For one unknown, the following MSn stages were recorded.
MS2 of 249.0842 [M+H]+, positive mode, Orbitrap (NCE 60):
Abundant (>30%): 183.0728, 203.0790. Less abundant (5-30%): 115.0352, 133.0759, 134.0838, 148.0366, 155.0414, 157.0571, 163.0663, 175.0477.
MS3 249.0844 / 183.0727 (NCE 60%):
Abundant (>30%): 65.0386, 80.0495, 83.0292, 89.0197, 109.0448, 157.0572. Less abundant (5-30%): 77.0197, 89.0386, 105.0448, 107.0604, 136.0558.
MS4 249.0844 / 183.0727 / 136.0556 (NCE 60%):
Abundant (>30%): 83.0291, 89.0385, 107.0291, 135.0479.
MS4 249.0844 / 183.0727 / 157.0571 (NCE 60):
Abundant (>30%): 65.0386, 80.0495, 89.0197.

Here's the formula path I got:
C10H12F3N2O2+, minus CH3FO2 gives C9H9F2N2+, minus CH2FN gives C8H7FN+
C10H12F3N2O2+, minus CH3FO2 gives C9H9F2N2+, minus C2H2 gives C7H7F2N2+
formula: C10H11F3N2O2
smiles: CC(C(=O)O)n1nc(C(F)(F)F)c2c1CCC2
